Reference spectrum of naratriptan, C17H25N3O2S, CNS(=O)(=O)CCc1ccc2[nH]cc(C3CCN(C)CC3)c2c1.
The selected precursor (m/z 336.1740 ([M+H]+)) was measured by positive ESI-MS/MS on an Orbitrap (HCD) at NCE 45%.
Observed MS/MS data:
44.0496  6 C2H6N+, 55.0543  11 C4H7+, 70.0652  26 C4H8N+
96.0810  8 C6H10N+, 98.0967  100 C6H12N+, 197.9757  3
210.1288  5, 241.1713  3, 336.1758  2
